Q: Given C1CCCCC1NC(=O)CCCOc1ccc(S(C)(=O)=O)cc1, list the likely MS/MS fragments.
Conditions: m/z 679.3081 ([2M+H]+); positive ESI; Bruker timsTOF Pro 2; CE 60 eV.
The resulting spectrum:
strong (>30%): 86.061 168.139 241.054
medium (5-30%): 83.086 100.113 162.067 258.081 340.159
weak (<5%): 134.074 145.065
Collision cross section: 248.2
